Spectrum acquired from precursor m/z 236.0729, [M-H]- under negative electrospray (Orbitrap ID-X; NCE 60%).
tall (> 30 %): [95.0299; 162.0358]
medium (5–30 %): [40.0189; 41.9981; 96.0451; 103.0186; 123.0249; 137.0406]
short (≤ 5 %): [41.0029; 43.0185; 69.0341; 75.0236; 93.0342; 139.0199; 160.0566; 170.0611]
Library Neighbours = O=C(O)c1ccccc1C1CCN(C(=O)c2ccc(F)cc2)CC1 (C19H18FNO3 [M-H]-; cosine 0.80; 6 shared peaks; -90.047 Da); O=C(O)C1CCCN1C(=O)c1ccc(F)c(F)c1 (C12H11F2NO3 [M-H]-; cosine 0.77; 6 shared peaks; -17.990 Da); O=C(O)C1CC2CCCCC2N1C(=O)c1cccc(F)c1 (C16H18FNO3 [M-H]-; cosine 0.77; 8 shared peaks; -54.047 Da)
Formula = C12H12FNO3
Groups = carboxylic acid; amide; benzene ring; pyrrolidine; aryl fluoride
Smiles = O=C(O)C1CCCN1C(=O)c1ccc(F)cc1
